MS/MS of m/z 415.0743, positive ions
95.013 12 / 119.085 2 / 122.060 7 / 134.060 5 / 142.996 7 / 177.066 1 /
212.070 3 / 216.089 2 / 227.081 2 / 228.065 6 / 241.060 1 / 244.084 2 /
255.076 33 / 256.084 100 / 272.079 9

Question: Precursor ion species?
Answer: [M+H]+
Question: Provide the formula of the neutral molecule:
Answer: C20H15FN2O5S
Question: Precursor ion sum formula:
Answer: C20H16FN2O5S+
Question: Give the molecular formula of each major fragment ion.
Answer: 256.084 C14H12N2O3+, 255.076 C14H11N2O3+, 142.996 C6H4FOS+, 122.060 C7H8NO+
Question: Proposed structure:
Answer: COc1ccc(Nc2oc(-c3ccco3)nc2S(=O)(=O)c2ccc(F)cc2)cc1
Question: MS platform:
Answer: Orbitrap ID-X
Question: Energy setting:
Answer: NCE 20%
